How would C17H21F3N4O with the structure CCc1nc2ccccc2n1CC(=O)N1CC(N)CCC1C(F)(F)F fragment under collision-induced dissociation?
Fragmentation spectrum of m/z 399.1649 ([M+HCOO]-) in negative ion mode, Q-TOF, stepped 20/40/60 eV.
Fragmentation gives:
>30%: 353.1617 [C17H20F3N4O-]
5-30%: 143.0608 [C9H7N2-] / 144.0683 / 145.0767 [C9H9N2-] / 159.0927 [C10H11N2-] / 333.1534 [C17H19F2N4O-]
<5%: 130.0527 / 157.0762 [C10H9N2-] / 313.1453 [C17H18FN4O-]
